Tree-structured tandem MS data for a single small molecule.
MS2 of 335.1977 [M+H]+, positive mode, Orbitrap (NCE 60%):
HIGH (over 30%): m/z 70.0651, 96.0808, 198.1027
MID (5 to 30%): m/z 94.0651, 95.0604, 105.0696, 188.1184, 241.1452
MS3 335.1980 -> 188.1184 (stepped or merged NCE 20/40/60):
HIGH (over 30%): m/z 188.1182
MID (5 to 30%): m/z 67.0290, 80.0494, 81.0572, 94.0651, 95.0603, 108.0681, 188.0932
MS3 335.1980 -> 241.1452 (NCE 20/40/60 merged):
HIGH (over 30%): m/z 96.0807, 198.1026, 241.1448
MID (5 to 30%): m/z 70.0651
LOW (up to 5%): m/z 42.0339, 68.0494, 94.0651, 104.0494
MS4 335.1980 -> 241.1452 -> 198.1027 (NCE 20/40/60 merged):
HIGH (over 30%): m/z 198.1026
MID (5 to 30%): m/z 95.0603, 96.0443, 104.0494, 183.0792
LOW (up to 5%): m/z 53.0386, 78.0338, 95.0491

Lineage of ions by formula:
C19H23N6+ -(C8H9N3)-> C11H14N3+
C19H23N6+ -(C5H6N2)-> C14H17N4+ -(C2H5N)-> C12H12N3+
Neutral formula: C19H22N6. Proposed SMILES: Cc1ccnc(CN2CCC(c3nc(-c4ccccc4)n[nH]3)CC2)n1.
